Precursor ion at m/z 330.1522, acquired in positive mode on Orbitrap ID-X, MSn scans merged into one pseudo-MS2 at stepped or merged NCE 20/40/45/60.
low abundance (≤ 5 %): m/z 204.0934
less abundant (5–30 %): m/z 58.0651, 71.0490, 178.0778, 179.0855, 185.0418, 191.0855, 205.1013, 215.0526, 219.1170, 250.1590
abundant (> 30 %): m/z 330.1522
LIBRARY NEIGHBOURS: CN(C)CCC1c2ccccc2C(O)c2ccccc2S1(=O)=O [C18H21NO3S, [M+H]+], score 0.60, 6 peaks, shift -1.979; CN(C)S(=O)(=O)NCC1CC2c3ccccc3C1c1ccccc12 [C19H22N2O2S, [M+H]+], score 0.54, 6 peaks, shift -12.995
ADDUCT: [M+H]+
CANDIDATE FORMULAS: C19H23NO2S (-0.1 ppm), C10H25FN5O2PS (-0.4 ppm), C13H29Cl2N3S (-3.0 ppm), C16H21F2NO4 (+3.2 ppm), C16H24FNO3S (-3.6 ppm); 21 CHNOPSFCl formulas within 5 ppm
FORMULA: C19H23NO2S
FRAGMENTS: 250.1590 C18H20N+; 219.1170 C17H15+; 215.0526 C13H11OS+; 205.1013 C16H13+; 191.0855 C15H11+; 179.0855 C14H11+; 178.0778 C14H10+; 58.0651 C3H8N+
SMILES: CN(C)CCCC1c2ccccc2-c2ccccc2CS1(=O)=O
